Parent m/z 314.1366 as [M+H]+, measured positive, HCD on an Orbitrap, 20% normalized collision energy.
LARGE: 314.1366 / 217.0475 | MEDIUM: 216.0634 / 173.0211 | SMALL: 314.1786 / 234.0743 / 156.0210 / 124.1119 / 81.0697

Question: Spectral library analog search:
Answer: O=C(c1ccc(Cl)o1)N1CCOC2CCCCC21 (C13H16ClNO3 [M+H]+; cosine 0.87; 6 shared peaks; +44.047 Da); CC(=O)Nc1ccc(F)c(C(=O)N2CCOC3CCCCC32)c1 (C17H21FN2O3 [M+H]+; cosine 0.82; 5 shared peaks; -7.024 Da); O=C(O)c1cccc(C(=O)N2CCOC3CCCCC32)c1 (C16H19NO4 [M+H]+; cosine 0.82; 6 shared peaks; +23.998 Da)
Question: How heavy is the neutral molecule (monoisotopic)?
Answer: 313.1290
Question: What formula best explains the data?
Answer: C16H18F3NO2
Question: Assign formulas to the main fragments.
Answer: 217.0475 C10H8F3O2+; 216.0634 C10H9F3NO+; 173.0211 C8H4F3O+
Question: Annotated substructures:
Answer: amide; benzene ring; morpholine; trifluoromethyl
Question: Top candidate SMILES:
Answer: O=C(c1ccc(C(F)(F)F)cc1)N1CCOC2CCCCC21
